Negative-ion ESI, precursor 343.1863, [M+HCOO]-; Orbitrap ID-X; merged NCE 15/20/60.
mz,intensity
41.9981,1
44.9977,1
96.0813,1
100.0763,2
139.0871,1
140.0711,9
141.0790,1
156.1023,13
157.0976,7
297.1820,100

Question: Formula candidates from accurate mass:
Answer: C16H27FN2S (+0.7 ppm), C8H23FN8O3 (+1.3 ppm), C15H26N2O4 (-3.9 ppm); 9 CHNOPSFCl formulas within 5 ppm
Question: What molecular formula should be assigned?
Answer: C15H26N2O4
Question: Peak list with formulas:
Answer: 297.1820 C15H25N2O4-, 157.0976 C7H13N2O2-, 156.1023 C8H14NO2-, 140.0711 C7H10NO2-
Question: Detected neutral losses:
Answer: CH2O2 (formic acid from the adduct) to 297.1820
Question: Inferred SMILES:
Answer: CC(C)(C)C(=O)NCC(=O)N1CCC(CCC(=O)O)CC1
